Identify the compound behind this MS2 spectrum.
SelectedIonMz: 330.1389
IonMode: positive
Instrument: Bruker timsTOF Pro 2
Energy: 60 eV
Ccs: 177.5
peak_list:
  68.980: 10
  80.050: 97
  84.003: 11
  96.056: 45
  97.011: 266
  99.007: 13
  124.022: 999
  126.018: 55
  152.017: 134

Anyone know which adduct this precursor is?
[M+H]+
Report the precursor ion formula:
C16H20N5OS+
Which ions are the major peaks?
152.017 C7H6NOS+, 124.022 C6H6NS+, 80.050 C5H6N+
Neutral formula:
C16H19N5OS
Name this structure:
N-[1-(2-cyclopropyl-1,3-thiazole-5-carbonyl)piperidin-4-yl]pyridazin-3-amine
Deduced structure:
O=C(c1cnc(C2CC2)s1)N1CCC(Nc2cccnn2)CC1
